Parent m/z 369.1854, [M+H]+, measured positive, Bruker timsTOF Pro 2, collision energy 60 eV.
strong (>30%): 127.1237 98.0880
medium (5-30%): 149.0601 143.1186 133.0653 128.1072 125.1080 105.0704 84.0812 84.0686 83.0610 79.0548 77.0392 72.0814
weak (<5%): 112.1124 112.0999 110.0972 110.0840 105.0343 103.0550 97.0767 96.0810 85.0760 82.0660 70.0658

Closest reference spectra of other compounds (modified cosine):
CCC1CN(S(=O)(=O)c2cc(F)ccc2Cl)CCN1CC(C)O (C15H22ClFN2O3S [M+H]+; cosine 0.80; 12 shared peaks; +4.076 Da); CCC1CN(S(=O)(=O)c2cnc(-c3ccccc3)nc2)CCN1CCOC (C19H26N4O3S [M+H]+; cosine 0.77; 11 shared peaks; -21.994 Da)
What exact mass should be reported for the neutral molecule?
368.1770
Possible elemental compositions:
C14H27F2N4O3P (-2.1 ppm), C18H28N2O4S (+3.1 ppm), C16H30F2N2OS2 (+3.7 ppm), C24H23F3 (+8.0 ppm), C14H30FN4O2PS (-8.1 ppm); 64 CHNOPSFCl formulas within 10 ppm
Suggest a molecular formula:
C18H28N2O4S
Which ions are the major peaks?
127.1237 C7H15N2+; 125.1080 C7H13N2+; 105.0704 C8H9+; 84.0812 C5H10N+; 84.0686 C4H8N2+
Degree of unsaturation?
6
Chemical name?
1-[4-(3,4-dihydro-2H-1-benzopyran-6-sulfonyl)-2-ethylpiperazin-1-yl]propan-2-ol
Elucidated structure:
CCC1CN(S(=O)(=O)c2ccc3c(c2)CCCO3)CCN1CC(C)O
